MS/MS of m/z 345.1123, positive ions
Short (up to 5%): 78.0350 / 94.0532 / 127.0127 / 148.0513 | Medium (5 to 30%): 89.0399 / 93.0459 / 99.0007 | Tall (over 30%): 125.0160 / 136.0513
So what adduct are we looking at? [M+H]+. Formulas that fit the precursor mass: C12H14F2N6O4 (+1.6 ppm), C9H19Cl2FN8O (+2.1 ppm), C17H17ClN4O2 (+3.0 ppm), C23H17FS (+4.4 ppm), C10H22ClN4O5P (+9.8 ppm); 90 CHNOPSFCl formulas within 10 ppm. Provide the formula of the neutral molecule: C17H17ClN4O2. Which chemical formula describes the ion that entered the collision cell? C17H18ClN4O2+. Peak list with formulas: 136.0513 C6H6N3O+, 125.0160 C7H6Cl+, 89.0399 C7H5+. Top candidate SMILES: CN(Cc1ccc(Cl)cc1)C(=O)CCn1nc2ccccn2c1=O. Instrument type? Bruker timsTOF Pro 2. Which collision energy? 60 eV. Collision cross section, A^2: 181.0.
